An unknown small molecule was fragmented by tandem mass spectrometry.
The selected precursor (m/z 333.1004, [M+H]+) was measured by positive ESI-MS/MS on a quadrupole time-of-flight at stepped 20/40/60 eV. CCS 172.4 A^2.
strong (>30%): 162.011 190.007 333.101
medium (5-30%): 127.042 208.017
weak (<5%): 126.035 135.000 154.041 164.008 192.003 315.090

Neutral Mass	332.0928
Precursor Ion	C17H18ClN2O3+
Formula	C17H17ClN2O3
Groups	carboxylic acid; amide; benzene ring; pyridine; piperidine; aryl chloride
Smiles	CC1CC(C(=O)O)CN(C(=O)c2cc(Cl)cc3cccnc23)C1
